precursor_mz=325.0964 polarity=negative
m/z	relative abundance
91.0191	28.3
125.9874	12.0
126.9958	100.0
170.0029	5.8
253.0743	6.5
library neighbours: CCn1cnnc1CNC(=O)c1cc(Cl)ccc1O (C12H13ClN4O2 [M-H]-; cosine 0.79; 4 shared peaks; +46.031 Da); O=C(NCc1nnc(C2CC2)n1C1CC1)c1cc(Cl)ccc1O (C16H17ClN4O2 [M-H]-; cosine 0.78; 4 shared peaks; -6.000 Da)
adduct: [M-H]-
neutral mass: 326.1033
formula: C15H19ClN2O4
fragments: 126.9958 C6H4ClO-, 125.9874 C6H3ClO-, 91.0191 C6H3O-
groups: amide; phenol; carbamate; benzene ring; piperidine; aryl chloride
smiles: CCOC(=O)N1CCC(NC(=O)c2ccc(O)c(Cl)c2)CC1
instrument: Bruker timsTOF Pro 2
collision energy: 60 eV
ccs: 188.3
